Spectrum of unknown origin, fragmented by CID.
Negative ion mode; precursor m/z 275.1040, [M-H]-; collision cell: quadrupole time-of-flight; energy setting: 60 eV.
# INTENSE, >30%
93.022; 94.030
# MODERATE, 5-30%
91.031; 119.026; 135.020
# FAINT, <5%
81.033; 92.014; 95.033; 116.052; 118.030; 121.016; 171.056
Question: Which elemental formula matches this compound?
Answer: C14H16N2O4
Question: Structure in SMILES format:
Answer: COCC(NC(=O)c1ccc(O)nc1)c1ccc(C)o1
Question: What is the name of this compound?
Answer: 6-hydroxy-N-[2-methoxy-1-(5-methylfuran-2-yl)ethyl]pyridine-3-carboxamide
